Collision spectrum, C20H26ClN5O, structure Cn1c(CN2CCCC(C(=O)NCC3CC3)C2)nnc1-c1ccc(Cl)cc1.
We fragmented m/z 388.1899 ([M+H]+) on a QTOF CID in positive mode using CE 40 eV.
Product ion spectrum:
strong (>30%): 195.150 [C11H19N2O+]
medium (5-30%): 126.092 [C7H12NO+] 152.108 [C9H14NO+]
weak (<5%): 98.097 [C6H12N+]
